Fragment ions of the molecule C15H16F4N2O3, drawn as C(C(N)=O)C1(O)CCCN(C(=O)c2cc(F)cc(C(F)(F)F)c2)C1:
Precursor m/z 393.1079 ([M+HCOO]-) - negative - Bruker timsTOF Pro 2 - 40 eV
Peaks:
96.046 40 C5H6NO-
124.041 85 C6H6NO2-
163.018 227 C7H3F4-
200.052 316 C12H7FNO-
205.028 209 C9H5F4O-
228.046 156
228.054 20 C12H8N2O3-
248.054 215
260.071 23 C12H10F4NO-
268.060 338
270.055 289 C13H8F4NO-
288.066 999 C13H10F4NO2-
Ion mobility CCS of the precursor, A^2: 180.1
